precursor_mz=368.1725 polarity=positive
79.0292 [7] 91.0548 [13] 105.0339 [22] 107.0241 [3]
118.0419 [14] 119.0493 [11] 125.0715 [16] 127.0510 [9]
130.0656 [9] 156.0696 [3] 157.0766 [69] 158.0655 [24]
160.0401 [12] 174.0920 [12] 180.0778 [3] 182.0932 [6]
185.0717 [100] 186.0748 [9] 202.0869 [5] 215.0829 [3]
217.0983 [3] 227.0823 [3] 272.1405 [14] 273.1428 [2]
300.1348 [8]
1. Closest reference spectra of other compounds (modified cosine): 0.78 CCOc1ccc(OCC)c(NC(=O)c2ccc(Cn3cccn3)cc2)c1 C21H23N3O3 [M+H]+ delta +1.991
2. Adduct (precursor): [M+H]+
3. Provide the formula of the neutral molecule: C19H21N5O3
4. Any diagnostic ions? 105.0339 = benzoyl; 91.0548 = benzyl/tropylium
5. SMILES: CCc1nnc(C2CN(C(=O)c3ccc(Cn4cccn4)cc3)CCO2)o1
6. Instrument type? Bruker timsTOF Pro 2
7. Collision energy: 40 eV
8. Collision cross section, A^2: 179.9
